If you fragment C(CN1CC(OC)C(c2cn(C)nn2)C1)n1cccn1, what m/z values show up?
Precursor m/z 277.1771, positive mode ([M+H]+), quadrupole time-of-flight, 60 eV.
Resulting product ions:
#mass/charge,Height
133.0758,0.44
108.0817,0.24
107.0737,0.24
107.0613,0.94
106.0654,0.58
94.0651,1.00
93.0577,0.43
92.0496,0.25
82.0650,0.43
80.0495,1.00
77.0387,0.27
68.0494,0.46
